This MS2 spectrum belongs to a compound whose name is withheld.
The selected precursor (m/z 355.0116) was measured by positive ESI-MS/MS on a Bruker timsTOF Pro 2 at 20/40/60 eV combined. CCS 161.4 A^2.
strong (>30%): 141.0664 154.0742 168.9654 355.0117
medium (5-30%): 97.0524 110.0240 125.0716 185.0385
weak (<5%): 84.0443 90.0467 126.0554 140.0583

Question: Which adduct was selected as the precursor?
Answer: [M+H]+
Question: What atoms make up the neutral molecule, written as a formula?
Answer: C14H15BrN2O2S
Question: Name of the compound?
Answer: 6-({[(3-bromophenyl)methyl]sulfanyl}methyl)-1,3-dimethyl-1,2,3,4-tetrahydropyrimidine-2,4-dione
Question: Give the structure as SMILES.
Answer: Cn1c(CSCc2cccc(Br)c2)cc(=O)n(C)c1=O
